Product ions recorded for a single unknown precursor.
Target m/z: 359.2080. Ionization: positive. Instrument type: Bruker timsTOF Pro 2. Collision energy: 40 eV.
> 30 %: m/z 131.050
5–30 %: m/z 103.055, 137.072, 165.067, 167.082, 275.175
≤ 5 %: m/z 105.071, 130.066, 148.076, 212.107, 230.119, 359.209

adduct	[M+H]+
formula	C19H26N4O3
smiles	Cc1noc(C2(NC(=O)c3ccc(CCN(C)C)cc3)CCOCC2)n1
